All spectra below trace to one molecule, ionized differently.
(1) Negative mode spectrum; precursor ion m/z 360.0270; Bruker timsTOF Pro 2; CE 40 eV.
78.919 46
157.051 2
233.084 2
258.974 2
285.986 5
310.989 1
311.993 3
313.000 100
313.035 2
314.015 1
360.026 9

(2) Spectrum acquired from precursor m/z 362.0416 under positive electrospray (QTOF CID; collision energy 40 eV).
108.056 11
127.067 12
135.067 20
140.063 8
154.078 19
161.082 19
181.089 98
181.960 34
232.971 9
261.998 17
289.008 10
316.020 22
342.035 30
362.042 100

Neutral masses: 361.0343 from 360.0270 as [M-H]-; 361.0343 from 362.0416 as [M+H]+.
Predicted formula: C15H13BrFN5. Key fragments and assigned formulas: from the [M-H]- precursor, 313.000 C13H8BrN5-, 78.919 Br-. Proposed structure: c1cc(Br)ccc1-c1nccc(Nc2cnn(CCF)c2)n1.
